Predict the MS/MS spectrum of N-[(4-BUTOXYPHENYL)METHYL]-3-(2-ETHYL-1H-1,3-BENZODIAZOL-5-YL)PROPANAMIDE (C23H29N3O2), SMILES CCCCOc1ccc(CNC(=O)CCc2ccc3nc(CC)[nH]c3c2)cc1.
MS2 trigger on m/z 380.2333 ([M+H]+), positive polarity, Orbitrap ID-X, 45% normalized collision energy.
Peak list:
107.049, 100 "C7H7O+"; 163.112, 16 "C11H15O+"; 159.092, 10 "C10H11N2+"; 380.233, 7 "C23H30N3O2+"; 201.102, 3 "C12H13N2O+"; 218.129, 3 "C12H16N3O+"; 173.108, 2 "C11H13N2+"
